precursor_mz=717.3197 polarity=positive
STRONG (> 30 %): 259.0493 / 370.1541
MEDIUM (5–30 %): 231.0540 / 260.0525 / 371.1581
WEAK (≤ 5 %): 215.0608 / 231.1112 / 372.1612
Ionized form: [2M+Na]+. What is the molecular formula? C18H22FN3O3. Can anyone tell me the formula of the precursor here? C36H44F2N6NaO6+. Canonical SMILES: NC(=O)CC(NC(=O)c1ccccc1F)C(=O)N1CCCC2(CC2)C1. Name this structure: 4-{5-azaspiro[2.5]octan-5-yl}-3-[(2-fluorophenyl)formamido]-4-oxobutanamide. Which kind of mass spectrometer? Bruker timsTOF Pro 2. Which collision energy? 60 eV. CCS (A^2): 260.3.
